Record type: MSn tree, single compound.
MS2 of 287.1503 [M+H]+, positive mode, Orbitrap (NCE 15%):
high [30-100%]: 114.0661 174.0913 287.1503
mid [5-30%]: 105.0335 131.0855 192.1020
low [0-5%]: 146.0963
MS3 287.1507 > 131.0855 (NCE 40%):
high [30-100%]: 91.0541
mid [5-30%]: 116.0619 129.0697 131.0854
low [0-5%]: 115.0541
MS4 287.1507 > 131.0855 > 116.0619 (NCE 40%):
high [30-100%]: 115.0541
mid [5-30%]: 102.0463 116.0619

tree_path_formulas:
C15H19N4O2+ -(C5H8N4O2)-> C10H11+ -(CH3)-> C9H8+
{"formula": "C15H18N4O2", "smiles": "C(=O)(NCc1noc(C)n1)N1CCCC1c1ccccc1"}
